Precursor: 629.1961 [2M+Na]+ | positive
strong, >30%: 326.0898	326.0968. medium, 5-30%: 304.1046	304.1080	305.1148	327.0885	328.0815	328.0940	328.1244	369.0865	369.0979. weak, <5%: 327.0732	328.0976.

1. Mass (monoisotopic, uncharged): 303.1041
2. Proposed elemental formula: C15H17N3O2S
3. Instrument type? Bruker timsTOF Pro 2
4. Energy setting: 20 eV
5. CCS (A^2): 239.0
